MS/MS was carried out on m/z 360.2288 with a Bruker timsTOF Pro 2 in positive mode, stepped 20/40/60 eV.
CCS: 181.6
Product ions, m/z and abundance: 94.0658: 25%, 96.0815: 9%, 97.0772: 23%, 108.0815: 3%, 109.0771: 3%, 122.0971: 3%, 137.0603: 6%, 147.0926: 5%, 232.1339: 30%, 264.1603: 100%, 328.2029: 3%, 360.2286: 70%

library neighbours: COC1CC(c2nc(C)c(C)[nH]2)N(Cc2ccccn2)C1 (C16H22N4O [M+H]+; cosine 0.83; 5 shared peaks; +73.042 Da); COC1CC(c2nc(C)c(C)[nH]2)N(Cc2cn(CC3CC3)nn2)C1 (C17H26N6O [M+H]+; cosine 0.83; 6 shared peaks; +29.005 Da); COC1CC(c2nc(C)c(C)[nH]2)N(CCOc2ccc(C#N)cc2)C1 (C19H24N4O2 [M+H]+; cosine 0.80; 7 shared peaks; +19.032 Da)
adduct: [M+H]+
candidate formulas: C12H31ClFN7O2 (+1.0 ppm), C17H30FN3O4 (-1.4 ppm), C20H29N3O3 (+1.8 ppm); 28 CHNOPSFCl formulas within 10 ppm
formula: C20H29N3O3
smiles: CCOc1ccccc1OCCN1CC(OC)CC1c1nc(C)c(C)[nH]1
